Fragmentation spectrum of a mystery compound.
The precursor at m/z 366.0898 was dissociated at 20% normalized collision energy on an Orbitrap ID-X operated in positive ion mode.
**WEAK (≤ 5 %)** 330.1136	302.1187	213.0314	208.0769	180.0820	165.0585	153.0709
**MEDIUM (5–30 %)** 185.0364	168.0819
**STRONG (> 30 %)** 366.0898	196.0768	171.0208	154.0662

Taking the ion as [M+H]+, the neutral mass is 366.0898 - 1.0073 = 365.0825 Da.
Of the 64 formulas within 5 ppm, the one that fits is C18H17ClFNO4 (-1.3 ppm, RDBE 10).
Working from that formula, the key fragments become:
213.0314 C10H10ClO3+, loss of C8H8FNO
196.0768 C10H11FNO2+, loss of C8H7ClO2
185.0364 C9H10ClO2+, loss of C9H8FNO2
180.0820 C10H11FNO+, loss of C8H7ClO3
171.0208 C8H8ClO2+, loss of C10H10FNO2
168.0819 C9H11FNO+, loss of C9H7ClO3
154.0662 C8H9FNO+, loss of C10H9ClO3
Bond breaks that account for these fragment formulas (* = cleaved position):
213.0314 *C(=O)C(C)Oc1c(*)cc(Cl)cc1OC
196.0768 *C(C)C(=O)N(*)c1ccc(OC)c(F)c1
185.0364 *c1cc(Cl)cc(OC)c1OC(*)C
171.0208 *Cc1cc(Cl)cc(OC)c1O*
Hence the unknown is O(C)c1ccc(N2Cc3cc(Cl)cc(OC)c3OC(C)C2=O)cc1F, corresponding to C18H17ClFNO4.
